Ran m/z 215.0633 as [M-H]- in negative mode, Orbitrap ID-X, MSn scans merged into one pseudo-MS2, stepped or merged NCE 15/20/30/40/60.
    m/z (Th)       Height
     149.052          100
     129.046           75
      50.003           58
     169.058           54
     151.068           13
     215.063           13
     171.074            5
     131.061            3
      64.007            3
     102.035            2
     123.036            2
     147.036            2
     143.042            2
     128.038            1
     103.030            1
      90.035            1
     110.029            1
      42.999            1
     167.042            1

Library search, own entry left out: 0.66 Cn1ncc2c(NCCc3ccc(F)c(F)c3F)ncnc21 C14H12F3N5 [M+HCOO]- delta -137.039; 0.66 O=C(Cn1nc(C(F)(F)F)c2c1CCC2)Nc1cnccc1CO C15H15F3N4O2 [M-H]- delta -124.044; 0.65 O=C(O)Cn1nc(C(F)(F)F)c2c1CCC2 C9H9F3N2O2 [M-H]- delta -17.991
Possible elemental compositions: C14H13Cl (0.0 ppm), C4H11ClF2N6 (+1.8 ppm), C9H10F2N2O2 (-2.1 ppm), C12H9FN2O (+3.2 ppm), C10H14FO2P (-4.5 ppm)
Which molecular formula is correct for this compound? C9H10F2N2O2
Substructure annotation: carboxylic acid, imidazole
Structure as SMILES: O=C(O)c1c(C(F)F)nc2n1CCCC2
